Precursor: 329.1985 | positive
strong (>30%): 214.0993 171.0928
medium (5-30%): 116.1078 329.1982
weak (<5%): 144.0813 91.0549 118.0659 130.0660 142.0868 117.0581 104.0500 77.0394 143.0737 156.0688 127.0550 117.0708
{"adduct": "[M+H]+", "neutral_mass": "328.1899", "formula": "C18H24N4O2", "fragments": "214.0993 C12H12N3O+; 171.0928 C11H11N2+; 116.1078 C6H14NO+", "smiles": "CC1(C)CN(C(=O)NCCc2ccn(-c3ccccc3)n2)CCO1", "instrument": "Bruker timsTOF Pro 2", "collision_energy": "stepped 20/40/60 eV", "ccs": "179.0"}
